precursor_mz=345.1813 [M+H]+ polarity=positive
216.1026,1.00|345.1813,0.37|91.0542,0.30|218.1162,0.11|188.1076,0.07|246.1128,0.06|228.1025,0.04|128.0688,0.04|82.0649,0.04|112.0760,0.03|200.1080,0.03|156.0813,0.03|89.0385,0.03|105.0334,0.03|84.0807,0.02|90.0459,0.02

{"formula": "C19H24N2O4", "precursor_ion": "C19H25N2O4+", "fragments": "246.1128 C14H16NO3+; 218.1162 C13H16NO2+; 216.1026 C13H14NO2+; 188.1076 C12H14NO+; 91.0542 C7H7+", "smiles": "O=C(O)C1CCN(C(=O)c2ccc(CN3CCCCC3=O)cc2)CC1", "name": "1-{4-[(2-oxopiperidin-1-yl)methyl]benzoyl}piperidine-4-carboxylic acid", "instrument": "Bruker timsTOF Pro 2", "collision_energy": "stepped 20/40/60 eV", "ccs": "191.6"}
